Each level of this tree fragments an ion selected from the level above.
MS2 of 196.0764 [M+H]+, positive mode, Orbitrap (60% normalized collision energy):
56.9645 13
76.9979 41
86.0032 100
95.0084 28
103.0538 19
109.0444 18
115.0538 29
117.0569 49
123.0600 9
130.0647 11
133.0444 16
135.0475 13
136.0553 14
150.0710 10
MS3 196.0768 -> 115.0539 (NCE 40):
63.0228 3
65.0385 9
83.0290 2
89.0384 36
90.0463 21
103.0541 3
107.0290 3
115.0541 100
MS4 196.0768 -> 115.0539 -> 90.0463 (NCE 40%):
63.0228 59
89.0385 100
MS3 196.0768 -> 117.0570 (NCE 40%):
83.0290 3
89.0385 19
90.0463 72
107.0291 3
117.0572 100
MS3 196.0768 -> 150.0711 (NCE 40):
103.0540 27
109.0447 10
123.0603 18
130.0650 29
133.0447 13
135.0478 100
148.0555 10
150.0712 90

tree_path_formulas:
C10H11FNO2+ -(CH4FNO2)-> C9H7+ -(C2H)-> C7H6+
C10H11FNO2+ -(C2H4FO2)-> C8H7N+
C10H11FNO2+ -(CH2O2)-> C9H9FN+
formula	C10H10FNO2
smiles	O=C(O)c1c(F)ccc2c1CNCC2
